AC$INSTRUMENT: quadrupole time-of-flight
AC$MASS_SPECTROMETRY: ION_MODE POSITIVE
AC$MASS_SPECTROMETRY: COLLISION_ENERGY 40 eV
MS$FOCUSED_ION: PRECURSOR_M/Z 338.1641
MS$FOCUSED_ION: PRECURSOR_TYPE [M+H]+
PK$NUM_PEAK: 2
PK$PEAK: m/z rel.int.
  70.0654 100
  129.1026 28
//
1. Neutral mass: 337.1557
2. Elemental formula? C17H24ClN3O2
3. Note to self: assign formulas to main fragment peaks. 129.1026 C6H13N2O+, 70.0654 C4H8N+
4. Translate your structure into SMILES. CNC(=O)C1CCCN1C(=O)NCC(C)(C)c1cccc(Cl)c1
